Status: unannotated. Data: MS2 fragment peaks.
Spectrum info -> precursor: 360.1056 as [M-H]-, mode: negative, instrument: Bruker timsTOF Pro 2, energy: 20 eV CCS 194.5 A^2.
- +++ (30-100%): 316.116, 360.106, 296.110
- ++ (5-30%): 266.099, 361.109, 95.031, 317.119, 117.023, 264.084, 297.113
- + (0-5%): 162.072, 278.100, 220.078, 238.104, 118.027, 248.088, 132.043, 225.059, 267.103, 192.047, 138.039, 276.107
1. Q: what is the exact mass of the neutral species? 361.1126
2. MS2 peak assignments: 316.116 C18H16F2NO2-, 266.099 C17H13FNO-, 162.072 C10H9FN-, 95.031 C6H4F-
3. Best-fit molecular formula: C19H17F2NO4
4. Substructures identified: carboxylic acid, amide, benzene ring, aryl fluoride
5. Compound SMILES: O=C(O)c1ccc(C(=O)NCC2CCOC2c2ccc(F)cc2)c(F)c1
